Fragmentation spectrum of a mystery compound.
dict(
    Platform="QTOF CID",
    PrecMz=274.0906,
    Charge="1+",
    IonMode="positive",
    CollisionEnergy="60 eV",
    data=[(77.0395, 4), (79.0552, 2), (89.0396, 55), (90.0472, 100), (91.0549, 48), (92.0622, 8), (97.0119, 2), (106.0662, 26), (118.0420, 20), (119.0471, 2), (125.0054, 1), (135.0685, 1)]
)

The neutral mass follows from [M+H]+ as 274.0906 - 1.0073 = 273.0833 Da.
28 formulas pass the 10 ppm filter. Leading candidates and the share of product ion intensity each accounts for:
C8H15N7S2 +1.1 ppm, 100%
C10H10F3N5O -1.5 ppm, 100%
C15H15NO2S +3.6 ppm, 99%
In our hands C15H15NO2S and C8H15N7S2 covered the product ions equally; we went with C15H15NO2S (+3.6 ppm, RDBE 9).
Annotated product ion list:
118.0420 C8H6O+, loss of C7H10NOS
106.0662 C7H8N+, loss of C8H8O2S
91.0549 C7H7+, loss of C8H9NO2S; benzyl/tropylium
90.0472 C7H6+, loss of C8H10NO2S
89.0396 C7H5+, loss of C8H11NO2S
Likely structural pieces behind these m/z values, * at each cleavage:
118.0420 *Cc1ccc(C(*)=O)cc1
91.0549 *Cc1ccc(*)cc1
90.0472 *Cc1ccc(*)cc1
89.0396 *Cc1ccc(*)cc1
Annotation: COc1ccc(SCc2ccc(C(N)=O)cc2)cc1, C15H15NO2S
